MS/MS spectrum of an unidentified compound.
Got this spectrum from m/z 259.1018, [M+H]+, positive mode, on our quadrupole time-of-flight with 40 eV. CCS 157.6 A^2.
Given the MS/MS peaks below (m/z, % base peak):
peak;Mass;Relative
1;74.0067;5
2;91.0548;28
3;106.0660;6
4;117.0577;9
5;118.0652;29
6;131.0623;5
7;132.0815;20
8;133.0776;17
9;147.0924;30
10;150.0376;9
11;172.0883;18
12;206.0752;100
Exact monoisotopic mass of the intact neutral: 258.0939
What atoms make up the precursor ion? C13H15N4S+
Top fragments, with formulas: 206.0752 C10H12N3S+; 172.0883 C10H10N3+; 91.0548 C7H7+
Fragment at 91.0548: C7H7+
From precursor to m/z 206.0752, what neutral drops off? C3H3N
Molecular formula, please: C13H14N4S
Rings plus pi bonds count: 9
Which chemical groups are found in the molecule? nitrile; thioether; benzene ring
Enter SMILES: c1(C)ccc(-c2nnc(SCCC#N)n2C)cc1
